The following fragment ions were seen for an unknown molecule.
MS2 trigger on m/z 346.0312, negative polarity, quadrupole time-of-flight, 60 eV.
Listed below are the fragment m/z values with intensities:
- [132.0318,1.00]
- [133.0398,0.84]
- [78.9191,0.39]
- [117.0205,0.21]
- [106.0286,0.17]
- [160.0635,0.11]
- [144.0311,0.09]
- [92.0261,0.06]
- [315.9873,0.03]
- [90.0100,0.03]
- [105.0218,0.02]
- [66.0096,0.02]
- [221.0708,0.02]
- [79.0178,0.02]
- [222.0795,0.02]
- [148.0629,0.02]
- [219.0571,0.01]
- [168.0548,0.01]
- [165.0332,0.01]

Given [M-H]-, one obtains M = 346.0312 + 1.0073 = 347.0385 Da.
Elemental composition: C14H14BrN5O, +0.9 ppm, RDBE 10.
MS2 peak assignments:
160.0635 C7H6N5-, loss of C7H7BrO
144.0311 C6H2N5-, loss of C8H11BrO
132.0318 C5H2N5-, loss of C9H11BrO
117.0205 C5HN4-, loss of C9H12BrNO
78.9191 Br-, loss of C14H13N5O; bromide
Rough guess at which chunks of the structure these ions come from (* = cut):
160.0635 *C(C)Nc1ncnc2nc[nH]c12
144.0311 *C(*)Nc1ncnc2nc[nH]c12
132.0318 *Nc1ncnc2nc[nH]c12
117.0205 *c1ncnc2nc[nH]c12
Structure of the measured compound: N-[1-(4-bromo-2-methoxyphenyl)ethyl]-7H-purin-6-amine, C14H14BrN5O, COc1cc(Br)ccc1C(C)Nc1ncnc2nc[nH]c12.
